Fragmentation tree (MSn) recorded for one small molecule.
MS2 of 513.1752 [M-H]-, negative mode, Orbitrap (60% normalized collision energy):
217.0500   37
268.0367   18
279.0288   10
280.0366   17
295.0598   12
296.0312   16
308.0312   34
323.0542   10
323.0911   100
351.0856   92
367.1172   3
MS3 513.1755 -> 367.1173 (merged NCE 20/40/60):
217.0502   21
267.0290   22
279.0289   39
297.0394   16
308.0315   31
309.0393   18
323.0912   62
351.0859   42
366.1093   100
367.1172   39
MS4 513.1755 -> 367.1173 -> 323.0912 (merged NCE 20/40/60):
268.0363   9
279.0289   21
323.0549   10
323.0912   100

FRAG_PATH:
C27H29O10- -(C6H10O4)-> C21H19O6- -(C2H4O)-> C19H15O5-
1. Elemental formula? C27H30O10
2. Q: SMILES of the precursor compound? COc1ccc(-c2oc3c(CC=C(C)C)c(O)cc(O)c3c(=O)c2OC2OC(C)C(O)C(O)C2O)cc1
3. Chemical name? Baohuoside I
